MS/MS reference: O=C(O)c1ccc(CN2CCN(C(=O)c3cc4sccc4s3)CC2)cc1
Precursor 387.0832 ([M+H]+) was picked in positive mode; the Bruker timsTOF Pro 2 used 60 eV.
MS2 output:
mass | 94.9954 | 107.0498 | 138.9678 | 166.9630
height | 0.119 | 0.051 | 0.672 | 1.000
assignment | - | C7H7O+ | C6H3S2+ | C7H3OS2+
Ion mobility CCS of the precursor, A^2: 199.1
